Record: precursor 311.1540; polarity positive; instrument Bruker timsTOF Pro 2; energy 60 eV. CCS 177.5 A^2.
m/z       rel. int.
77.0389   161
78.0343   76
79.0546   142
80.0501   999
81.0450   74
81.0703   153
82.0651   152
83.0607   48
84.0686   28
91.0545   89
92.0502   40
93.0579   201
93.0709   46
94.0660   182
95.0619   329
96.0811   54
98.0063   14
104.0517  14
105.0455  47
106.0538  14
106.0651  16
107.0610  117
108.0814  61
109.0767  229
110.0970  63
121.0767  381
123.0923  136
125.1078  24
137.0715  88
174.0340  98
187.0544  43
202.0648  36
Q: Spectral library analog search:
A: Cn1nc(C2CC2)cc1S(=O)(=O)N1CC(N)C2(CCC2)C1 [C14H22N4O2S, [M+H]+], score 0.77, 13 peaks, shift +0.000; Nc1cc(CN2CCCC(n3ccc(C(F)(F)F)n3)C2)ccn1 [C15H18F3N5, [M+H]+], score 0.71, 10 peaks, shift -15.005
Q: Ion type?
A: [M+H]+
Q: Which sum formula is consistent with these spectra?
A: C14H22N4O2S
Q: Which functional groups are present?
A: primary amine; sulfonamide; pyrrolidine; pyrazole
Q: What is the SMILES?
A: C1CC1c1cc(S(=O)(=O)N2CC3CCCC3(N)C2)n(C)n1
